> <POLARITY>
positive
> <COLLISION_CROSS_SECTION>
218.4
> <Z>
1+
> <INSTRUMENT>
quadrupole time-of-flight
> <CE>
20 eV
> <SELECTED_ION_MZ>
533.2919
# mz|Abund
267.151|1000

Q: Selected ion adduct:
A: [2M+H]+
Q: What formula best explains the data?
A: C14H19FN2O2
